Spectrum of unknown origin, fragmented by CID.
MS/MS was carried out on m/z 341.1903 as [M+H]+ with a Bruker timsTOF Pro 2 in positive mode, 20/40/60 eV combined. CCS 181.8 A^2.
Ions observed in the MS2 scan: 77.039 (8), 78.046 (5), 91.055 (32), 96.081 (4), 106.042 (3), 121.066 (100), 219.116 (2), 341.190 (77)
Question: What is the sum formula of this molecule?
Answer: C17H28N2O3S
Question: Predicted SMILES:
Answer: C(NS(=O)(=O)C(C)C)C1CCCN(Cc2cccc(OC)c2)C1
Question: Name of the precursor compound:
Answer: N-({1-[(3-methoxyphenyl)methyl]piperidin-3-yl}methyl)propane-2-sulfonamide
